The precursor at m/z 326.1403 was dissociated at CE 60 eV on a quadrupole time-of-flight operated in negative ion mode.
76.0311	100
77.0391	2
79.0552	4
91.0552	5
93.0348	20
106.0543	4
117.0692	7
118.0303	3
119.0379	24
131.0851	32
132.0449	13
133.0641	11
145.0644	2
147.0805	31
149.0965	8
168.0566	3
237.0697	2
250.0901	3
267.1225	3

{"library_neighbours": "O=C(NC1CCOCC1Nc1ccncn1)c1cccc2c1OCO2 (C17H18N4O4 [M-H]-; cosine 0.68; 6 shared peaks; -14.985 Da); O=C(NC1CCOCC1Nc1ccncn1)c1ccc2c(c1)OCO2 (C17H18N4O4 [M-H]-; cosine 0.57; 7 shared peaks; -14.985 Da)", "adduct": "[M-H]-", "neutral_mass": "327.1471", "formula": "C19H21NO4", "groups": "carboxylic acid, amide, methoxy, benzene ring", "smiles": "COc1ccc(C(C)(C)CNC(=O)c2ccc(C(=O)O)cc2)cc1"}
